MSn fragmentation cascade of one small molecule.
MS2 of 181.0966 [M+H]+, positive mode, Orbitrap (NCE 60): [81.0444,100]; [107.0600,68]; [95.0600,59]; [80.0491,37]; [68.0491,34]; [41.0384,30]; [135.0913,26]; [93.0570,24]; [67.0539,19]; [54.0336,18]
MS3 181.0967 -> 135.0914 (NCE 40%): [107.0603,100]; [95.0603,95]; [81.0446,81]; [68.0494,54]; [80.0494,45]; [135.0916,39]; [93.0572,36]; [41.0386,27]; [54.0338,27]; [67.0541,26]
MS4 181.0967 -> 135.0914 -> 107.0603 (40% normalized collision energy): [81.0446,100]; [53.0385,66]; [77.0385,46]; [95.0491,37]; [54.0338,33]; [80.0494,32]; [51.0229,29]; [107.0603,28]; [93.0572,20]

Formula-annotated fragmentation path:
C9H13N2O2+ -(CH2O2)-> C8H11N2+ -(C2H4)-> C6H7N2+
formula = C9H12N2O2
smiles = CC(C(=O)O)n1ccc(C2CC2)n1
